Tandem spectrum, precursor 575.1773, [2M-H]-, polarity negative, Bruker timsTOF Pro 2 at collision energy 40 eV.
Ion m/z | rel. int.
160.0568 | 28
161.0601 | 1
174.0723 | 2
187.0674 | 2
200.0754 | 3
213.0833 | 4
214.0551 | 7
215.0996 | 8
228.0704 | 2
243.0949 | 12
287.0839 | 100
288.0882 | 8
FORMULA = C15H13FN2O3
SMILES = Cc1cc(C(=O)NC2(C(=O)O)CC2)c2ccc(F)cc2n1
